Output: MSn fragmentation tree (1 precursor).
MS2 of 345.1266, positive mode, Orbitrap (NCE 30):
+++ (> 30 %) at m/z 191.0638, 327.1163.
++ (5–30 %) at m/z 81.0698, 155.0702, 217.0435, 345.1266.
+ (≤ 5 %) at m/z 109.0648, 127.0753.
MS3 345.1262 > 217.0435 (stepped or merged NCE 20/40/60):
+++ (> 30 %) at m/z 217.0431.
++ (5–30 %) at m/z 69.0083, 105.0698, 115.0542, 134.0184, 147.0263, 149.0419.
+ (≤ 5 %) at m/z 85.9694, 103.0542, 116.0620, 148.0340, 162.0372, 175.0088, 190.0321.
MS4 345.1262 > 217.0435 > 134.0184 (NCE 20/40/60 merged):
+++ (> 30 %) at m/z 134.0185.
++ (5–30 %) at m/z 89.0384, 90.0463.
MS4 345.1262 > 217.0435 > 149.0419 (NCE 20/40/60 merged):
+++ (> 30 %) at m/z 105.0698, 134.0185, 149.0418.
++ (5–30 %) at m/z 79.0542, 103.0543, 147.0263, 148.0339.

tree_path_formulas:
C18H21N2O3S+ -(C7H12O2)-> C11H9N2OS+
1. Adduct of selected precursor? [M+H]+
2. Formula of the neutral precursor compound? C18H20N2O3S
3. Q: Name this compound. 2-{[4-(4-methylphenyl)-1,3-thiazol-2-yl]carbamoyl}cyclohexanecarboxylic acid
4. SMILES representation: Cc1ccc(-c2csc(NC(=O)C3CCCCC3C(=O)O)n2)cc1
